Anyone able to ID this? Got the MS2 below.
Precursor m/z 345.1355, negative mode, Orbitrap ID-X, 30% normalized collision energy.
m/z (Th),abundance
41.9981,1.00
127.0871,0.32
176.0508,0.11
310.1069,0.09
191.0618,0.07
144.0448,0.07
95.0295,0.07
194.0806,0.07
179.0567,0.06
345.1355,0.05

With [M-H]- as the ion type, we get M = 345.1355 + 1.0073 = 346.1428.
Of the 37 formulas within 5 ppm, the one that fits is C17H19FN4O3 (-3.9 ppm, RDBE 10).
Here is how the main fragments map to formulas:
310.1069 C16H14N4O3-, loss of CH4F
194.0806 C8H10N4O2-, loss of C9H8FO
179.0567 C7H7N4O2-, loss of C10H11FO
144.0448 C9H6NO-, loss of C8H12FN3O2
127.0871 C6H11N2O-, loss of C11H7FN2O2
95.0295 C6H4F-, loss of C11H14N4O3
41.9981 CNO-, loss of C16H18FN3O2; cyanate
So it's Cc1c(NC(=O)N2CC(=O)N(C)C(C)C2)noc1-c1ccccc1F, which fits C17H19FN4O3.
Because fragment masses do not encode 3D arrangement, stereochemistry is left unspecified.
